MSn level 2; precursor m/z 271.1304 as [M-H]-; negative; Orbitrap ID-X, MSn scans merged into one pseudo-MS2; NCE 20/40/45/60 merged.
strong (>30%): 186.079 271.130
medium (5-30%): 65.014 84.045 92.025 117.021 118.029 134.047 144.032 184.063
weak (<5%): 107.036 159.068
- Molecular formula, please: C13H16N6O
- Any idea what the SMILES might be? O=C1CCCN1C1CCN(c2ncnc3nc[nH]c23)C1
